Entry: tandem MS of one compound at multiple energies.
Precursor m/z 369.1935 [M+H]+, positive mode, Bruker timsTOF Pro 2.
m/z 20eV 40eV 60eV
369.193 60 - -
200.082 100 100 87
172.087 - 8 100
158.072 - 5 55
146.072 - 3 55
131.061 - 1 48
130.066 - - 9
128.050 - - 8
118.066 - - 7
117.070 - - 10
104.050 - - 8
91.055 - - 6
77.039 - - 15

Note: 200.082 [C11H10N3O+] is the top peak at low CE, replaced by 172.087 [C10H10N3+] once the energy is high.
Question: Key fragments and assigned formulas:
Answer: 200.082 C11H10N3O+, 172.087 C10H10N3+, 158.072 C9H8N3+, 146.072 C8H8N3+, 77.039 C6H5+
Question: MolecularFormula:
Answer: C20H24N4O3
Question: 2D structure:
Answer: O=C(O)C1CC2CCCCC2N1C(=O)CCc1nncn1-c1ccccc1
